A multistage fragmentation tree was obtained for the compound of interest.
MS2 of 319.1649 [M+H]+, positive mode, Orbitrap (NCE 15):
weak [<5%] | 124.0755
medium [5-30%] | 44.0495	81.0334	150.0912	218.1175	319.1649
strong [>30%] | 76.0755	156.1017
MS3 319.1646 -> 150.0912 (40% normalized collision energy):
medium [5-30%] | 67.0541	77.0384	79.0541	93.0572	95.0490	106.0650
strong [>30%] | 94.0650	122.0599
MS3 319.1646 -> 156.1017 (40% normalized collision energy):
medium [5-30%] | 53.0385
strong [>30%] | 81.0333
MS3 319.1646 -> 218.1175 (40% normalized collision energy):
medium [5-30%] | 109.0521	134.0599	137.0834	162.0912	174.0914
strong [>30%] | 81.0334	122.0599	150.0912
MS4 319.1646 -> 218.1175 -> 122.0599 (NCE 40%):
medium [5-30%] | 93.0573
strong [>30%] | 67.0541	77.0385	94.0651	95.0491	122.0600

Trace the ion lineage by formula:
C17H23N2O4+ -(C9H9NO2)-> C8H14NO2+
FORMULA: C17H22N2O4
SMILES: C(COC)N(Cc1ccoc1)C(=O)Nc1ccc(OCC)cc1
